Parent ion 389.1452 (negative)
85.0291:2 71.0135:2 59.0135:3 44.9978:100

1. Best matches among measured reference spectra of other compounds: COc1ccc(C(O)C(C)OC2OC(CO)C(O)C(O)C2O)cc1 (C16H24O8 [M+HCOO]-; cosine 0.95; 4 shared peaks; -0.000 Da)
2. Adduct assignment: [M+HCOO]-
3. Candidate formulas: C16H24O8 (-0.4 ppm), C12H21ClN8O2 (-1.8 ppm), C17H28O3S2 (-2.9 ppm), C20H22ClFN2 (+4.2 ppm), C13H30ClN2O2PS (+4.6 ppm); 32 CHNOPSFCl formulas within 5 ppm
4. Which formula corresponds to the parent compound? C16H24O8
5. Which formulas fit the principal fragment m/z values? 59.0135 C2H3O2-; 44.9978 CHO2-
6. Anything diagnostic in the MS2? 59.0135 = acetate or sugar cross-ring ion
7. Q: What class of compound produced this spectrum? Organic oxygen compounds > Organooxygen compounds > Carbohydrates and carbohydrate conjugates
8. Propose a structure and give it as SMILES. C1(CO)OC(OC(c2ccc(OC)cc2)C(C)O)C(O)C(O)C1O
9. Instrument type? Orbitrap ID-X
10. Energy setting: 60% (normalized)
